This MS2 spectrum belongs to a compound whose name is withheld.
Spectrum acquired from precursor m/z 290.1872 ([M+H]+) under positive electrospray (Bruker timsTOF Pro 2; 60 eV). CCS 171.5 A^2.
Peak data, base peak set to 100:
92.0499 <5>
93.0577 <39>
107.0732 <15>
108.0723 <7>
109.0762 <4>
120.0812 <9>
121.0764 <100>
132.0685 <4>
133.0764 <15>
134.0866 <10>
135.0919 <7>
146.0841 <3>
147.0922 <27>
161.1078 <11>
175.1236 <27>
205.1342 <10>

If [M+H]+ is correct, the neutral compound is 290.1872 - 1.0073 = 289.1799 Da.
Filtering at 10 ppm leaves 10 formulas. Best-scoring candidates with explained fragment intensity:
C9H23N9S +0.7 ppm, 64%
C16H23N3O2 +3.1 ppm, 94%
C9H20FN9O +8.4 ppm, 80%
C11H21F2N7 -9.4 ppm, 64%
Fragments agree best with C16H23N3O2, which has 7 rings plus double bonds and a +3.1 ppm error.
Top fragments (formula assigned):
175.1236 C11H15N2+, loss of C5H9NO2
147.0922 C9H11N2+, loss of C7H13NO2
121.0764 C7H9N2+, loss of C9H15NO2
107.0732 C7H9N+, loss of C9H15N2O2
93.0577 C6H7N+, loss of C10H17N2O2
The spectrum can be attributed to (2R,3S)-2-[1-(2-methylpyridin-4-yl)piperidin-4-yl]oxolane-3-carboxamide, C16H23N3O2, Cc1cc(N2CCC(C3OCCC3C(N)=O)CC2)ccn1.
Isomeric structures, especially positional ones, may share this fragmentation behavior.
